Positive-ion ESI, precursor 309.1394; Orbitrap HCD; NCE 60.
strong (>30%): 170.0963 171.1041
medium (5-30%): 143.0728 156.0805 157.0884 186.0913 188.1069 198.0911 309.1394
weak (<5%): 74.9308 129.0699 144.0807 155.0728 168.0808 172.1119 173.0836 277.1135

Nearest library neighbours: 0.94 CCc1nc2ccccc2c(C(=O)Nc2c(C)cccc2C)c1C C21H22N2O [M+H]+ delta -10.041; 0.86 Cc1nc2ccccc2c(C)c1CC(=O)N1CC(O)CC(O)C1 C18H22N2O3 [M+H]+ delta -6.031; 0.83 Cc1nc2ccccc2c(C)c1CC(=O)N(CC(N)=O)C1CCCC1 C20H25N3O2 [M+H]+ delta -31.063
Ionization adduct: [M+H]+
Monoisotopic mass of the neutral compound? 308.1325
Possible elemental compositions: C11H18F6N2O (-0.7 ppm), C19H17FN2O (-1.2 ppm), C11H19ClF2N6 (-2.1 ppm), C14H20N4O2S (+4.6 ppm); 18 CHNOPSFCl formulas within 5 ppm
Anyone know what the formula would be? C19H17FN2O
Write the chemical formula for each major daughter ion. 198.0911 C13H12NO+; 186.0913 C12H12NO+; 171.1041 C12H13N+; 170.0963 C12H12N+; 157.0884 C11H11N+; 156.0805 C11H10N+; 155.0728 C11H9N+; 143.0728 C10H9N+
Candidate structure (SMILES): CCc1nc2ccccc2c(C(=O)Nc2ccc(F)cc2)c1C
Which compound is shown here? 2-ethyl-N-(4-fluorophenyl)-3-methylquinoline-4-carboxamide
